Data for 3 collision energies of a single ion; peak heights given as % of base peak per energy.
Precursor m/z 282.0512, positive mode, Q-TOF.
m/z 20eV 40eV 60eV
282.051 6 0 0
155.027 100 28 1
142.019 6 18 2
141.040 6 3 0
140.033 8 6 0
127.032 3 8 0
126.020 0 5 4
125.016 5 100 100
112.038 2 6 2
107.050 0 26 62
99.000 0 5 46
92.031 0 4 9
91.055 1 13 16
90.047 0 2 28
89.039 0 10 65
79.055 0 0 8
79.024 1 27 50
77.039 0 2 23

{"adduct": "[M+H]+", "fragments": "99.000 C5H4Cl+, 91.055 C7H7+, 90.047 C7H6+, 89.039 C7H5+, 79.024 C2H3F2N+", "formula": "C11H11ClF3NO2", "smiles": "Cc1cccc(Cl)c1OCC(=O)NCC(F)(F)F"}
